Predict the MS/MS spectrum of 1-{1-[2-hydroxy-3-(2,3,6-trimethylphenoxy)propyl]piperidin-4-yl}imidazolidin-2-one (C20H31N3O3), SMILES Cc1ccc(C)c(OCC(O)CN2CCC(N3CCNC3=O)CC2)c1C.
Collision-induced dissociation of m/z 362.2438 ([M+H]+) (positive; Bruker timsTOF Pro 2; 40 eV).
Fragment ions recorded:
tall [>30%]	98.097, 125.072, 139.088, 153.103, 182.130, 276.197, 362.244
medium [5-30%]	210.161
